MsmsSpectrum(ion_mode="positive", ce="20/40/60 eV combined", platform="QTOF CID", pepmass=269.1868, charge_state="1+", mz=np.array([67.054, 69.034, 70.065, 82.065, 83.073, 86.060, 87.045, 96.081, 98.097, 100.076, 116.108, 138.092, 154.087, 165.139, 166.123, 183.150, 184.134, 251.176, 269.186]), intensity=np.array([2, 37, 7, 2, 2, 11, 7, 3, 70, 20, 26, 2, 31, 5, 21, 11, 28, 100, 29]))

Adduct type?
[M+H]+
Which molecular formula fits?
C14H24N2O3
What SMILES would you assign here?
CN(CC1(O)CCC1)C(=O)CCCNC(=O)C1CC1
